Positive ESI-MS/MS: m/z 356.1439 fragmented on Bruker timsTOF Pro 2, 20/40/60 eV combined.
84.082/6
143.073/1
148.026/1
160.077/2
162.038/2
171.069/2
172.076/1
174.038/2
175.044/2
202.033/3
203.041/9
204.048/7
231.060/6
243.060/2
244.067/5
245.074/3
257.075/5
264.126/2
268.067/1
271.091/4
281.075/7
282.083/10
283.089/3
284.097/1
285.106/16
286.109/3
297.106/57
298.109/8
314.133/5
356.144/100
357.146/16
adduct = [M+H]+
candidate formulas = C19H21N3O2S (+3.3 ppm), C9H19F2N9O2S (+4.4 ppm), C12H18FN9OS (+7.7 ppm); 70 CHNOPSFCl formulas within 10 ppm
formula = C19H21N3O2S
diagnostic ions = 84.082 = tetrahydropyridinium (piperidine type)
smiles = c12cc(-c3csc(C4CCCN(C(C)=O)C4)n3)ccc1NC(=O)CC2
